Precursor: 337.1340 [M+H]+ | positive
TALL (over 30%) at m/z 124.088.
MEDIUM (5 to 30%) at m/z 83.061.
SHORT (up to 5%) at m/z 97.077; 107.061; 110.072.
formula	C15H20N4O3S
fragments	124.088 C6H10N3+
groups	amide, sulfonamide, benzene ring, pyrazole
smiles	CCC(=O)Nc1ccc(S(=O)(=O)Nc2c(C)c(C)nn2C)cc1
instrument	Bruker timsTOF Pro 2
collision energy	40 eV
ccs	181.0
